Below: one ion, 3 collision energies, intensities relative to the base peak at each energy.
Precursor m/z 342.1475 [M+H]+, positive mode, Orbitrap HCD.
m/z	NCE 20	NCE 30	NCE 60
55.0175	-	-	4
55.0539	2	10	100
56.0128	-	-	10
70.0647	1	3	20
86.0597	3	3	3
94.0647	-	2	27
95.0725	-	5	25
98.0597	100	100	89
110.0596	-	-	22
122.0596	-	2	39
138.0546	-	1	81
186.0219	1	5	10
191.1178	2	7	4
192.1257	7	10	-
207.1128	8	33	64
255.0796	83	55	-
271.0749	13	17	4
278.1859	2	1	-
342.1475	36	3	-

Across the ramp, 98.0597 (C5H8NO+) is the base peak at the low end and 55.0539 (C4H7+) at the high end.
Dominant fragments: 271.0749 C11H15N2O4S+; 255.0796 C11H15N2O3S+; 122.0596 C7H8NO+; 98.0597 C5H8NO+; 95.0725 C6H9N+; 94.0647 C6H8N+; 70.0647 C4H8N+; 55.0539 C4H7+. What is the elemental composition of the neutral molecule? C15H23N3O4S. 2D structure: Cc1c(S(=O)(=O)N2CCOCC2)cc(C(=O)N2CCCC2)n1C. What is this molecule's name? 4-{[1,2-DIMETHYL-5-(PYRROLIDINE-1-CARBONYL)-1H-PYRROL-3-YL]SULFONYL}MORPHOLINE.
